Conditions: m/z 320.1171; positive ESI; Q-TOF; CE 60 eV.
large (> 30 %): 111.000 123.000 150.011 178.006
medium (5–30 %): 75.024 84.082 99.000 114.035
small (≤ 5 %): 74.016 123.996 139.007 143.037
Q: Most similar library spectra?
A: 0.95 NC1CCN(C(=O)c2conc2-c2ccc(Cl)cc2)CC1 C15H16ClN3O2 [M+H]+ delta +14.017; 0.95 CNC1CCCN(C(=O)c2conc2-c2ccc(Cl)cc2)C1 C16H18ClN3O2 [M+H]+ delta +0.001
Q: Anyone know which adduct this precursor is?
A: [M+H]+
Q: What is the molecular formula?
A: C16H18ClN3O2
Q: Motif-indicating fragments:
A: 84.082 = tetrahydropyridinium (piperidine type)
Q: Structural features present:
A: amide; secondary amine; benzene ring; piperidine; aryl chloride
Q: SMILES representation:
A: CNC1CCN(C(=O)c2conc2-c2ccc(Cl)cc2)CC1
